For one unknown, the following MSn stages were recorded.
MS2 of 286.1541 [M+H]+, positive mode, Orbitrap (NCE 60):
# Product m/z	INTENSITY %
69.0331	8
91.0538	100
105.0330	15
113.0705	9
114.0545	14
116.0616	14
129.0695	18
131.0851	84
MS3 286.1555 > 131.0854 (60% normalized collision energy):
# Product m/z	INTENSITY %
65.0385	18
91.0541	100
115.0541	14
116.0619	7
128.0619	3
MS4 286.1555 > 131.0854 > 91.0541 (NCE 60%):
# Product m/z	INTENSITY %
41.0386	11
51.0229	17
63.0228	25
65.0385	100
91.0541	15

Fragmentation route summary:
C16H20N3O2+ -(C6H9N3O2)-> C10H11+ -(C3H4)-> C7H7+
Determine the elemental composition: C16H19N3O2. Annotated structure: Cc1cc(CNC(=O)N2CCCC2c2ccccc2)no1. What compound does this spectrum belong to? N-[(5-methyl-1,2-oxazol-3-yl)methyl]-2-phenylpyrrolidine-1-carboxamide.
